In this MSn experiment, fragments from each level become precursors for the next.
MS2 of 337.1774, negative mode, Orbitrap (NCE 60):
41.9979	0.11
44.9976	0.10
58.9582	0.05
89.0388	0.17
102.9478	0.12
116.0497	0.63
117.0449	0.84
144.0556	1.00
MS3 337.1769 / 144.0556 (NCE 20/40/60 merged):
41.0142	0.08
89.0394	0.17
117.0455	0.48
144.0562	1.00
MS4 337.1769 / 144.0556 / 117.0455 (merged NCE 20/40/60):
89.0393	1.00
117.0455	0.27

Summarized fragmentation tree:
C18H21N6O-, minus C10H15N3O gives C8H6N3-, minus CHN gives C7H5N2-
adduct: [M-H]-
formula: C18H22N6O
smiles: Cc1c(C(=O)NCCn2cc(-c3ccccc3)nn2)cnn1C(C)C
